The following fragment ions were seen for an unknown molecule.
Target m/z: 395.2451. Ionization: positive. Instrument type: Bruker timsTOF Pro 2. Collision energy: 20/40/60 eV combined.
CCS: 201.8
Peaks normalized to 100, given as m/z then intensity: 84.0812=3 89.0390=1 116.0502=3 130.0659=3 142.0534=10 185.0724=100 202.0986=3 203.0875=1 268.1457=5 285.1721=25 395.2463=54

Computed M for [M+H]+: 395.2451 - 1.0073 = 394.2378
Candidates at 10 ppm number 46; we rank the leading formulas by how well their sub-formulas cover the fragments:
C23H30N4O2 +2.4 ppm, 99%
C16H27FN10O +6.3 ppm, 97%
C14H32FN8O2P +2.1 ppm, 93%
C18H31ClN8 +4.6 ppm, 78%
C15H35ClN8S -4.0 ppm, 67%
Equal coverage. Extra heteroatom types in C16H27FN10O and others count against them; C23H30N4O2 stands (+2.4 ppm, RDBE 11).
Fragment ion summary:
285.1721 C16H21N4O+, loss of C7H10O
268.1457 C16H18N3O+, loss of C7H13NO
202.0986 C11H12N3O+, loss of C12H19NO
185.0724 C11H9N2O+, loss of C12H22N2O
142.0534 C9H6N2+, loss of C14H25N2O2
Fragment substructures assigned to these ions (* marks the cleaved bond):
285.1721 *NC1CCN(C(=O)c2cc(C)n(-c3ccccc3)n2)CC1
268.1457 *C1CCN(C(=O)c2cc(C)n(-c3ccccc3)n2)CC1
202.0986 *N(*)C(=O)c1cc(C)n(-c2ccccc2)n1
185.0724 *C(=O)c1cc(C)n(-c2ccccc2)n1
Answer: C23H30N4O2, Cc1cc(C(=O)N2CCC(NC(=O)CC3CCCC3)CC2)nn1-c1ccccc1
